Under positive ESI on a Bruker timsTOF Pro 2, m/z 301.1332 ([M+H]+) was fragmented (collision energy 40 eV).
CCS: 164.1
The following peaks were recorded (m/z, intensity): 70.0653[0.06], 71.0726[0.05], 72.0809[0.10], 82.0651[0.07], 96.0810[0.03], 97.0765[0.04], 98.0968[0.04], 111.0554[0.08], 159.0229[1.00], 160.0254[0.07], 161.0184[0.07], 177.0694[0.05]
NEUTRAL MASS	300.1256
FRAGMENTS	159.0229 C5H7N2O2S+, 111.0554 C5H7N2O+, 82.0651 C5H8N+, 72.0809 C4H10N+, 70.0653 C4H8N+
FORMULA	C12H20N4O3S
GROUPS	lactam, sulfonamide, pyrazole
SMILES	CCC1C(=O)NCCCN1S(=O)(=O)c1c(C)n[nH]c1C
NAME	(3R)-4-[(3,5-dimethyl-1H-pyrazol-4-yl)sulfonyl]-3-ethyl-1,4-diazepan-2-one
